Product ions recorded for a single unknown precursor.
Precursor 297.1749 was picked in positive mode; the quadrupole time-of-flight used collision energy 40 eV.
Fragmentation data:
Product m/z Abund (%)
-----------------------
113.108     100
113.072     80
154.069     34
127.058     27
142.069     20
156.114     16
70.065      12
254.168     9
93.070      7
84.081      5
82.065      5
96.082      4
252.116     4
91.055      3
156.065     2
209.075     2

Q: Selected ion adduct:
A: [M+H]+
Q: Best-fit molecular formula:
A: C14H24N4OS
Q: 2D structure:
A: CC(C)(C)c1cnc(CN2CCCN(C(N)=O)CC2)s1
Q: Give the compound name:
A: 4-[(5-tert-butyl-1,3-thiazol-2-yl)methyl]-1,4-diazepane-1-carboxamide
